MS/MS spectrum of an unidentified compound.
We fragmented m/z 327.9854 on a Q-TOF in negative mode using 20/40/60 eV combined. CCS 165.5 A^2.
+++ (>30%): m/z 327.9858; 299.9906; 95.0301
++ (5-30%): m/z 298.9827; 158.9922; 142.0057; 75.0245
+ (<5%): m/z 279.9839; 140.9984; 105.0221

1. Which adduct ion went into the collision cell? [M-H]-
2. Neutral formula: C13H9ClFNO4S
3. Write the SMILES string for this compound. O=S(=O)(Nc1cc2c(cc1Cl)OCO2)c1ccccc1F
4. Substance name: N-(6-chloro-1,3-dioxaindan-5-yl)-2-fluorobenzene-1-sulfonamide
